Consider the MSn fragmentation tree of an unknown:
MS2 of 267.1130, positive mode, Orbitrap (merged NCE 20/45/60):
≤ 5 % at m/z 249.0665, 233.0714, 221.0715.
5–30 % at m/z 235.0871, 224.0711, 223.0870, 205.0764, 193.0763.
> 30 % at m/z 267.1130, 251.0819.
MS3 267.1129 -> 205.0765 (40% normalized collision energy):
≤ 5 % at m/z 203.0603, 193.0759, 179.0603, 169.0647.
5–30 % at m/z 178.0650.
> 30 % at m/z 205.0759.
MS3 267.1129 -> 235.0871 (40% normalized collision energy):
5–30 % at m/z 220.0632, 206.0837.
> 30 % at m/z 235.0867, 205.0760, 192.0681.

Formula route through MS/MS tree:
C16H15N2O2+ -(C2H6O2)-> C14H9N2+
C16H15N2O2+ -(CH4O)-> C15H11N2O+
ADDUCT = [M+H]+
FORMULA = C16H14N2O2
CLASS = Benzenoids / Benzene and substituted derivatives
SMILES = COc1ccc(C=C(C#N)c2cccnc2)cc1OC
